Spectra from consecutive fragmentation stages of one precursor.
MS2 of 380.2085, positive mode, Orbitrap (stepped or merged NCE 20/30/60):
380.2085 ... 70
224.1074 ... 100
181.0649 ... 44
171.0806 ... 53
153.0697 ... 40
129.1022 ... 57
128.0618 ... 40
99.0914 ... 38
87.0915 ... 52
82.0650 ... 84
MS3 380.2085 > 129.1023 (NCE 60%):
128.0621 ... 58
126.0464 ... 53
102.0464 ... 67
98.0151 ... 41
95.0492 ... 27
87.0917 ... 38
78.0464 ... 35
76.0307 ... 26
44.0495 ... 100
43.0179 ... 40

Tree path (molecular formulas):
C21H26N5O2+ -(C15H13N3O)-> C6H13N2O+
Adduct	[M+H]+
Formula	C21H25N5O2
Smiles	CC(=O)N1CCN(Cc2cn(CCOc3cccc4ccccc34)nn2)CC1
Name	1-[4-({1-[2-(naphthalen-1-yloxy)ethyl]-1H-1,2,3-triazol-4-yl}methyl)piperazin-1-yl]ethan-1-one
